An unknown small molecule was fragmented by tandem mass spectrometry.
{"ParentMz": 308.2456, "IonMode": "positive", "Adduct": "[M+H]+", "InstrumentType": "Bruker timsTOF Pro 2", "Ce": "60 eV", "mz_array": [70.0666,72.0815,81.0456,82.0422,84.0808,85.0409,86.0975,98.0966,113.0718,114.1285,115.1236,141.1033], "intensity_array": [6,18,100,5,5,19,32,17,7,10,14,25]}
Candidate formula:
C16H29N5O
Identify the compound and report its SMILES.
CCN(CC)C1CCN(C(=O)NCc2ccn(C(C)C)n2)C1
